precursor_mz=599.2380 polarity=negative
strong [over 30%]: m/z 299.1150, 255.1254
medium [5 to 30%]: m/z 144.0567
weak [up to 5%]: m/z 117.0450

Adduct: [2M-H]-
Predicted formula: C15H16N4O3
Main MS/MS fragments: 299.1150 C15H15N4O3-; 255.1254 C14H15N4O-; 144.0567 C8H6N3-
Proposed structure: O=C(O)C1CCCN(C(=O)c2cccc(-n3cncn3)c2)C1
Which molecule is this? 1-[3-(1H-1,2,4-triazol-1-yl)benzoyl]piperidine-3-carboxylic acid
MS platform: Bruker timsTOF Pro 2
Energy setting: 20/40/60 eV combined
Collision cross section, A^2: 229.8
